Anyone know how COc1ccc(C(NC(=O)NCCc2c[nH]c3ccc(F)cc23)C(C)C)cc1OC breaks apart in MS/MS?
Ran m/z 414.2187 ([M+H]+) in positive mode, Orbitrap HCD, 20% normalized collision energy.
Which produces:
dominant (>30%): [193.122 [C12H17O2+]]
intermediate (5-30%): [72.081 [C4H10N+] / 162.071 [C10H9FN+] / 179.098 [C10H12FN2+]]
